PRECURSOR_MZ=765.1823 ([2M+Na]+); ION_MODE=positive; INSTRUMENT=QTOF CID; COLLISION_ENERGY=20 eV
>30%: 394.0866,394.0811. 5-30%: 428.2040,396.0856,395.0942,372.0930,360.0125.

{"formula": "C18H15ClFN5O", "precursor_ion": "C36H30Cl2F2N10NaO2+", "rdbe": "13"}
